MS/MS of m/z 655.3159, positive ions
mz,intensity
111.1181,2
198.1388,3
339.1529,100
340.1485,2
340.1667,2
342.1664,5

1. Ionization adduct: [2M+Na]+
2. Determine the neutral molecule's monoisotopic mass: 316.1648
3. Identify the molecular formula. C15H20N6O2
4. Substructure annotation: amide, piperazine, pyrazole, pyrimidine
5. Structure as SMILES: C(C)Oc1cc(C)nc(N2CCN(C(=O)c3cc[nH]n3)CC2)n1
6. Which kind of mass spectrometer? Bruker timsTOF Pro 2
7. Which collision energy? stepped 20/40/60 eV
8. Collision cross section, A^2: 262.8
